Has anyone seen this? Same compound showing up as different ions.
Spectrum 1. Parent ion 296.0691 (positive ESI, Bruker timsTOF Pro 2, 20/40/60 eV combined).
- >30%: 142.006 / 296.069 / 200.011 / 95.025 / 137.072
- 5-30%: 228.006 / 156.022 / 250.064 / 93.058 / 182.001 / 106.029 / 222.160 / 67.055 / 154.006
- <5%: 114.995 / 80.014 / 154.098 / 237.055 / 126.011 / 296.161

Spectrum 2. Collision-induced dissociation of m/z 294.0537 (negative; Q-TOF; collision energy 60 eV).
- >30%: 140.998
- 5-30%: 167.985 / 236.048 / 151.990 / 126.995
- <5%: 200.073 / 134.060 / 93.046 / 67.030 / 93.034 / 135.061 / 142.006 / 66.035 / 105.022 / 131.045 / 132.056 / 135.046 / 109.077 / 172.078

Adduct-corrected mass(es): 295.0618 from 296.0691 as [M+H]+, 295.0610 from 294.0537 as [M-H]-.
Q: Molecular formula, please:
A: C14H14ClNO4
Q: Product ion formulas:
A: from the [M+H]+ precursor, 250.064 C13H13ClNO2+, 228.006 C9H7ClNO4+, 200.011 C8H7ClNO3+, 156.022 C7H7ClNO+, 142.006 C6H5ClNO+
Q: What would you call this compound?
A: 2-[2-chloro-4-(cyclopent-3-ene-1-amido)phenoxy]acetic acid
Q: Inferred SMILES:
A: Clc1cc(NC(=O)C2CC=CC2)ccc1OCC(=O)O
